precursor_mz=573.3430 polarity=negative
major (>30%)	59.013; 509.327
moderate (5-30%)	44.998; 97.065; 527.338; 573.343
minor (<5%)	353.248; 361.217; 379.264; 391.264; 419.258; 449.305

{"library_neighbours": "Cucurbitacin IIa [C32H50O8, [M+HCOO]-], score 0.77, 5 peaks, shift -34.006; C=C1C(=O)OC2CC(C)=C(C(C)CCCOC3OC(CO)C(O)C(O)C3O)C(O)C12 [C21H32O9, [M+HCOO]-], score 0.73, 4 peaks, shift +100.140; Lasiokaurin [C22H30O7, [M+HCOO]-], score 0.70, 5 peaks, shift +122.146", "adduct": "[M+HCOO]-", "formula": "C32H48O6", "fragments": "509.327 C32H45O5-; 59.013 C2H3O2-; 44.998 CHO2-", "diagnostic_ions": "59.013 = acetate or sugar cross-ring ion", "smiles": "CC(=O)OC(CC(C)C1=C2CC(O)C3C4(C)CCC(=O)C(C)(C)C4CCC3(C)C2(C)CC1=O)C1OC1(C)C", "name": "Alisol C monoacetate", "main_genus": "Alisma", "instrument": "Orbitrap ID-X", "collision_energy": "merged NCE 15/20/60"}
